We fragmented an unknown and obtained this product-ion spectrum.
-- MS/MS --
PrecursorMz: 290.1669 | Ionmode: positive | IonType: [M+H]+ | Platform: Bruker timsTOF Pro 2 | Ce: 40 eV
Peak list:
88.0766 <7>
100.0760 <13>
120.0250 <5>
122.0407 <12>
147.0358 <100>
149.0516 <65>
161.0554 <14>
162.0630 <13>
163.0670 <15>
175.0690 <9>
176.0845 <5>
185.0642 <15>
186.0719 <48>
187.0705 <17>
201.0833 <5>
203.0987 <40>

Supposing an [M+H]+ ion, M works out to 290.1669 - 1.0073 = 289.1596 Da.
A 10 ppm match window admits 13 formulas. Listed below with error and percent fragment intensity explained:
C13H21F2N3O2 -1.9 ppm, 9%
C16H20FN3O +2.0 ppm, 85%
C9H17F2N9 +7.4 ppm, 31%
C11H23N5O2S +8.2 ppm, 80%
C13H24FN3OS -9.6 ppm, 17%
C16H20FN3O explains the most fragment signal, so it is taken as the formula (+2.0 ppm, 8 rings plus double bonds).
Annotated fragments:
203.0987 C12H12FN2+, loss of morpholine (C4H9NO)
186.0719 C12H9FN+, loss of C4H12N2O
185.0642 C12H8FN+, loss of C4H13N2O
149.0516 C8H6FN2+, loss of C8H15NO
147.0358 C8H4FN2+, loss of C8H17NO
Assigned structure Fc1ccc(N2CC(C)C(N3CCOCC3)C2)c(C#N)c1; molecular formula C16H20FN3O.
